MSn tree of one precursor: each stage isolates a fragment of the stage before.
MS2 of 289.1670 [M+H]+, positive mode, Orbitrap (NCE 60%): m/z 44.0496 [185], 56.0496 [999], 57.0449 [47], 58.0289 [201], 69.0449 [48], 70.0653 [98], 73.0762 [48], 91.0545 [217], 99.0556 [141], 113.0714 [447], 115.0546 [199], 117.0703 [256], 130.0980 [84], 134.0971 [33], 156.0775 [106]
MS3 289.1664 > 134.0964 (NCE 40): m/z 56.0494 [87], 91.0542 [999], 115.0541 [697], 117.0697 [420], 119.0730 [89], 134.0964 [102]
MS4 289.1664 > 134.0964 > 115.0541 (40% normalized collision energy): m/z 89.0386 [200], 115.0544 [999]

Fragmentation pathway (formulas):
C15H21N4O2+ -(C6H9N3O2)-> C9H12N+ -(H5N)-> C9H7+
{"formula": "C15H20N4O2", "smiles": "CNC(=O)NC1CN(C(=O)NC2CC2c2ccccc2)C1"}
